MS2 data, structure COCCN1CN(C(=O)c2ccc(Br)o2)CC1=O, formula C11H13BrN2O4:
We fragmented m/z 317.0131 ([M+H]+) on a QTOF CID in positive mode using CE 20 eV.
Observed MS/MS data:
m/z       Relative
88.076    100
127.087   94
172.924   74
201.952   18
284.988   45
Ion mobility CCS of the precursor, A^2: 162.2
